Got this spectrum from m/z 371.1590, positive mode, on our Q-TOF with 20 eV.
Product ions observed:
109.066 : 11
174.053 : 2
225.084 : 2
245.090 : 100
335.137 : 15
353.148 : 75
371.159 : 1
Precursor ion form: [M+H]+. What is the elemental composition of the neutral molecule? C18H21F3N2O3. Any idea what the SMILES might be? O=C(CC1(O)CCCC1)NC1CCN(c2ccccc2C(F)(F)F)C1=O.
